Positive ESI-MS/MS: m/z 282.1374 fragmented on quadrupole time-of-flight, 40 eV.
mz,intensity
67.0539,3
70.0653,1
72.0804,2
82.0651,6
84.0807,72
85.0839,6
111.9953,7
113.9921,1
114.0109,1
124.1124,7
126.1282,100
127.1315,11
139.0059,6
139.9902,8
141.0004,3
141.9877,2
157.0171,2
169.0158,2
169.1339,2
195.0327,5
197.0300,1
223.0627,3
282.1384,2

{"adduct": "[M+H]+", "formula": "C14H20ClN3O", "smiles": "CC(C)N1CCC(NC(=O)c2cc(Cl)ccn2)CC1", "name": "4-chloro-N-[1-(propan-2-yl)piperidin-4-yl]pyridine-2-carboxamide"}
